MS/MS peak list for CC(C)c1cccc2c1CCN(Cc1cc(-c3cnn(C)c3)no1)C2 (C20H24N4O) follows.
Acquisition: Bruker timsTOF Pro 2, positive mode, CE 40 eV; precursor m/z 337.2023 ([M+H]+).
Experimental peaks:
- 117.0708 0.06 [C9H9+]
- 119.0862 0.02 [C9H11+]
- 134.0719 0.03 [C7H8N3+]
- 146.0970 0.07 [C10H12N+]
- 159.1176 0.05 [C12H15+]
- 162.0669 0.04 [C8H8N3O+]
- 188.1439 1.00 [C13H18N+]
- 214.1235 0.03
